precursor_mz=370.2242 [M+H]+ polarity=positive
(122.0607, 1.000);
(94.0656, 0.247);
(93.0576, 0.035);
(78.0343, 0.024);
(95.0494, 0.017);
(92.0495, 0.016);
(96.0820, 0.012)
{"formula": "C20H27N5O2", "fragments": "122.0607 C7H8NO+; 94.0656 C6H8N+; 93.0576 C6H7N+", "smiles": "COc1ccc(CN2CCCC(N(Cc3cncnc3)C(C)=O)CC2)cn1", "instrument": "Bruker timsTOF Pro 2", "collision_energy": "60 eV", "ccs": "190.8"}
